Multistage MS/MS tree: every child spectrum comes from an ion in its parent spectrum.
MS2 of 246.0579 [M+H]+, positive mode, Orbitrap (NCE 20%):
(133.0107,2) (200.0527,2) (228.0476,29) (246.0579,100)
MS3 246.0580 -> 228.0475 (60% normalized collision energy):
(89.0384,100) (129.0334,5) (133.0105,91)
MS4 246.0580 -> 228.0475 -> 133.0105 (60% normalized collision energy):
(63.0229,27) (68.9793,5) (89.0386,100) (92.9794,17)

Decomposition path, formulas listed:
C13H12NO2S+ -(H2O)-> C13H10NOS+
State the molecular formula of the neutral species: C13H11NO2S. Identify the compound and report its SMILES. O=C(O)c1sc(C2CC2)nc1-c1ccccc1.
